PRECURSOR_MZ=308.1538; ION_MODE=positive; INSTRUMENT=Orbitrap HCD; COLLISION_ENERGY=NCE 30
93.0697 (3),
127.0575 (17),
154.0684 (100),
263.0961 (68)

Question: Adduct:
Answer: [M+H]+
Question: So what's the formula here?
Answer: C14H21N5OS
Question: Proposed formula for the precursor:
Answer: C14H22N5OS+
Question: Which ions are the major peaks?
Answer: 263.0961 C12H15N4OS+, 154.0684 C8H12NS+
Question: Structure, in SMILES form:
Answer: CN(C)C(=O)c1cn[nH]c1NCc1ncc(C(C)(C)C)s1
